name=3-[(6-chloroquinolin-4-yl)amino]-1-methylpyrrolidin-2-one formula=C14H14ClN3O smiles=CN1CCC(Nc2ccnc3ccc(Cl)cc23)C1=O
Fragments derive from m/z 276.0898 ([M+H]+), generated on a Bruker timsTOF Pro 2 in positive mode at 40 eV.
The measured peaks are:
{143.0737, 2}
{178.0411, 23}
{179.0397, 9} "C9H8ClN2+"
{205.0534, 100} "C11H10ClN2+"
{217.0535, 4} "C12H10ClN2+"
{276.0907, 7} "C14H15ClN3O+"
